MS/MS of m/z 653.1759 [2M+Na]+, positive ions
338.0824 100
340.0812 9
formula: C17H17NO3S
instrument: Bruker timsTOF Pro 2
collision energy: 20/40/60 eV combined
ccs: 244.1
